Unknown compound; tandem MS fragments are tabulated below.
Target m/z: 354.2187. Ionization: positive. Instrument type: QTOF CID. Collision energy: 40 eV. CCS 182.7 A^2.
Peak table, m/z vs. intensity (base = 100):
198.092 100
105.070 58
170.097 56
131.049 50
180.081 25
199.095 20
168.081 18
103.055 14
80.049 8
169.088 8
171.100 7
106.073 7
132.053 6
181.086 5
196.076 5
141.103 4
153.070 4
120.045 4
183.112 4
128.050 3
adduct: [M+H]+
neutral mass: 353.2103
precursor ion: C21H28N3O2+
fragments: 198.092 C13H12NO+, 170.097 C12H12N+, 105.070 C8H9+
formula: C21H27N3O2
rdbe: 10
groups: amide, benzene ring, piperidine
smiles: CC(=O)NCC1CCN(C(=O)c2cccn2CCc2ccccc2)CC1
